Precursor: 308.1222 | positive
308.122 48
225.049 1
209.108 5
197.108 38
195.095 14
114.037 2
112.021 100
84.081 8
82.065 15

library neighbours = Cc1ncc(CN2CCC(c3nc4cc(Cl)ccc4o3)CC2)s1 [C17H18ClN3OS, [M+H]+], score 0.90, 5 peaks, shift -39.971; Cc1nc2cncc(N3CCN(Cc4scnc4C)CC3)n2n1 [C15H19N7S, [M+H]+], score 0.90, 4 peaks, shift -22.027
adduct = [M+H]+
formula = C15H18FN3OS
groups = tertiary amine; pyridine; pyrrolidine; thiazole; aryl fluoride
smiles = C(Oc1ccc(F)cn1)C1CCN(Cc2scnc2C)C1
instrument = Orbitrap ID-X
collision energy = NCE 20%
